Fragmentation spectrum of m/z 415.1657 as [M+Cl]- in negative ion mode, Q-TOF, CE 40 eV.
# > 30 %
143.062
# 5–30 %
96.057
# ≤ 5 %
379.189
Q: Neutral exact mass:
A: 380.1961
Q: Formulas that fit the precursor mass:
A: C20H24N6O2 (+0.6 ppm), C20H32N2OS2 (+1.8 ppm), C12H28F4N6OS (-4.9 ppm), C22H33ClOS (+5.9 ppm), C14H29ClN6O4 (+6.4 ppm); 65 CHNOPSFCl formulas within 10 ppm
Q: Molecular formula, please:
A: C20H24N6O2
Q: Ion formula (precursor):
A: C20H24ClN6O2-
Q: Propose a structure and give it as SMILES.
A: Cn1nncc1CC(=O)NC1CC(Cn2ccnc2-c2ccccc2)CC1O
